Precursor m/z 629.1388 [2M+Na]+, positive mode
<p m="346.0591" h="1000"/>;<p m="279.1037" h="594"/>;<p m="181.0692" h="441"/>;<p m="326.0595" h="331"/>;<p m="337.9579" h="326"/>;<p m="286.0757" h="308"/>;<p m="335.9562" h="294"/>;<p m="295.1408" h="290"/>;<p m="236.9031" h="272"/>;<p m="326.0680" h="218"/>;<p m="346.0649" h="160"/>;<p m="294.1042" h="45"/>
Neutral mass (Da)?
303.0741
What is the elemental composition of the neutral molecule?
C13H15F2NO3S
Which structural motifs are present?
alcohol, sulfonamide, benzene ring, pyrrolidine, aryl fluoride
Output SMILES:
O=S(=O)(C1CC1)N1CC(O)CC1c1cc(F)ccc1F
Instrument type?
Bruker timsTOF Pro 2
Energy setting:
60 eV
Collision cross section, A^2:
226.2
